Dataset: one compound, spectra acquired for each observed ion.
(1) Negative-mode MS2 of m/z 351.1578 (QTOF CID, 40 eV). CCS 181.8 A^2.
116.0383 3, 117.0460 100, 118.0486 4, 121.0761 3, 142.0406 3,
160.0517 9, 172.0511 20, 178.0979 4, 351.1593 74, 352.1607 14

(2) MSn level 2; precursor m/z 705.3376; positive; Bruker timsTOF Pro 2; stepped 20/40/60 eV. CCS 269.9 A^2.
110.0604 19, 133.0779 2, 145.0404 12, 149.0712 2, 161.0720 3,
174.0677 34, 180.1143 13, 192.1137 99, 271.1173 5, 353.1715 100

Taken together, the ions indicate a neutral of 352.1651 from 351.1578 as [M-H]-, 352.1652 from 705.3376 as [2M+H]+.
{"formula": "C18H20N6O2", "fragments": "from the [2M+H]+ precursor, 353.1715 C18H21N6O2+; 192.1137 C10H14N3O+; 180.1143 C9H14N3O+; 174.0677 C9H8N3O+; 110.0604 C6H8NO+", "smiles": "CN1C(=O)CC(CNC(=O)c2ccc3[nH]cnc3c2)C1c1cnn(C)c1"}
